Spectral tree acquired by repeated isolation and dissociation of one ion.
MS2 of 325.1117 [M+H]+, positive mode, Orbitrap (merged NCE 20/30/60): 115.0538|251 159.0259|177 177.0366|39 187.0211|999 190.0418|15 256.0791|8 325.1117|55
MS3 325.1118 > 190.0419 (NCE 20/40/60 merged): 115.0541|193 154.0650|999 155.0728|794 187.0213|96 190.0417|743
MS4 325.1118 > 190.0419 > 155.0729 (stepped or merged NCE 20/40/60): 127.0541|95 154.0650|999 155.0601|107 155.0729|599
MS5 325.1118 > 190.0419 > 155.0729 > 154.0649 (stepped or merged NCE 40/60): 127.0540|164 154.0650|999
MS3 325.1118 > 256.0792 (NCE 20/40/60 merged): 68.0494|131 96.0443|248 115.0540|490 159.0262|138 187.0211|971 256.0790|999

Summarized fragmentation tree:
C17H17N4OS+ -(C2H3N3)-> C15H14NOS+
FORMULA: C17H16N4OS
SMILES: O=C(c1ccc(-c2ccsc2)cc1)N1CCC(n2ccnn2)C1
